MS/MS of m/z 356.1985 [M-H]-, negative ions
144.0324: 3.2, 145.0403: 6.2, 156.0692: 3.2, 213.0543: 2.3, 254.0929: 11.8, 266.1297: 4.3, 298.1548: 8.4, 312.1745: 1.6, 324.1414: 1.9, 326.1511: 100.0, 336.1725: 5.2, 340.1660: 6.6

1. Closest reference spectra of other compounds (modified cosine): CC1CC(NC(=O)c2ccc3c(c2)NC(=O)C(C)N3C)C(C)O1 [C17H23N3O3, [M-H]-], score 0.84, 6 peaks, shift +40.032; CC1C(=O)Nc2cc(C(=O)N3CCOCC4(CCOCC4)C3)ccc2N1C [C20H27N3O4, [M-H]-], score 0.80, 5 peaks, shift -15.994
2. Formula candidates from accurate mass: C15H30F3N3OS (-1.1 ppm), C14H33Cl2N5O (-1.2 ppm), C20H27N3O3 (+1.5 ppm), C20H27F4N (-6.1 ppm); 41 CHNOPSFCl formulas within 10 ppm
3. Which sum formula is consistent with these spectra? C20H27N3O3
4. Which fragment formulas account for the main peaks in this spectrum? 340.1660 C19H22N3O3-; 326.1511 C18H20N3O3-; 298.1548 C17H20N3O2-
5. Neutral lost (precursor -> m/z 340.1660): CH4
6. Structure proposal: CC1C(=O)Nc2cc(C(=O)N3CCC(C4CCCO4)CC3)ccc2N1C
7. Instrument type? Bruker timsTOF Pro 2
8. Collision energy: 60 eV
9. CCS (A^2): 201.4
